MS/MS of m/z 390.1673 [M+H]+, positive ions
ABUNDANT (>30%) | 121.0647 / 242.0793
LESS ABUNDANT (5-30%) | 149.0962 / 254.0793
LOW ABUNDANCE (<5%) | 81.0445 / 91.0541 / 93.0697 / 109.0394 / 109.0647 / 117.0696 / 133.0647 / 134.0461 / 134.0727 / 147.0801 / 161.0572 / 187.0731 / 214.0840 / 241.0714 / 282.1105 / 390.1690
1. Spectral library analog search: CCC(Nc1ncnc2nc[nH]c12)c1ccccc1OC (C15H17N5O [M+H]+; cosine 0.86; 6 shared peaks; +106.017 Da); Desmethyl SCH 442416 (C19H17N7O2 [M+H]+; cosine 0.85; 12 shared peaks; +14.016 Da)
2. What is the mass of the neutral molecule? 389.1600
3. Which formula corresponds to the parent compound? C20H19N7O2
4. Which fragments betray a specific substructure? 121.0647 = methoxybenzyl; 91.0541 = benzyl/tropylium
5. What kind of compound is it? Triazolopyrimidines
6. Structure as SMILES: COc1ccc(CCCn2ncc3c2nc(N)n2nc(-c4ccco4)nc32)cc1
7. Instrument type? Orbitrap ID-X
8. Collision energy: NCE 45
